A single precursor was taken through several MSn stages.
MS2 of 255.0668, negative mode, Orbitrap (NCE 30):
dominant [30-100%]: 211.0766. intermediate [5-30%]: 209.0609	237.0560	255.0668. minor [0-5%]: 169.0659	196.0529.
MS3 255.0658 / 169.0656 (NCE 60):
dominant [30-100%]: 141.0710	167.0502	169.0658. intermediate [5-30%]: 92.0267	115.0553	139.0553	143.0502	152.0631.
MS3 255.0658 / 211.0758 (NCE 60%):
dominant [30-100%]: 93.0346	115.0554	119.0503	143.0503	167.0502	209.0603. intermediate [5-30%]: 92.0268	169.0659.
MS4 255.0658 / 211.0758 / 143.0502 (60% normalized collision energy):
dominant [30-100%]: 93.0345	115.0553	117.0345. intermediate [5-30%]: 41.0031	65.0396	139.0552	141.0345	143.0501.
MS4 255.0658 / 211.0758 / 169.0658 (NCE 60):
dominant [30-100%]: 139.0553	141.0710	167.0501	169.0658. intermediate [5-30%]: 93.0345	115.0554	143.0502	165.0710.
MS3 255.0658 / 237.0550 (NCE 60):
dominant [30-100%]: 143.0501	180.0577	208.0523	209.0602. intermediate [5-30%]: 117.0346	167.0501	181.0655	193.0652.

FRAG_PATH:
C15H11O4-, minus CO2 gives C14H11O2-, minus C2H2O gives C12H9O-
C15H11O4-, minus H2O gives C15H9O3-
ADDUCT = [M-H]-
FORMULA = C15H12O4
SMILES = O=C1OC(c2ccc(O)cc2)Cc2cccc(O)c21
NAME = Hydrangenol
REPORTED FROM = Hydrangea macrophylla, Hydrangea serrata, Hydrangea febrifuga, Hydrangea chinensis
